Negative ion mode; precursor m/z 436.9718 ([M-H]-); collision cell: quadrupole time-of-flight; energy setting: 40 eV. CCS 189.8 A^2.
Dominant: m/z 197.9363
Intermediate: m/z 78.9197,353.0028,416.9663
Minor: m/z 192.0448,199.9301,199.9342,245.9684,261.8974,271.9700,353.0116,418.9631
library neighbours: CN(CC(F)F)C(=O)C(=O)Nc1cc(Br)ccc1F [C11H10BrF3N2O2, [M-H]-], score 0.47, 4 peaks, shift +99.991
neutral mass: 437.9798
formula: C16H12BrFN4O3S
smiles: Cc1ccc(-c2n[nH]c(NS(=O)(=O)c3cc(Br)c(C#N)cc3F)c2C)o1
name: 5-bromo-4-cyano-2-fluoro-N-[4-methyl-3-(5-methylfuran-2-yl)-1H-pyrazol-5-yl]benzene-1-sulfonamide
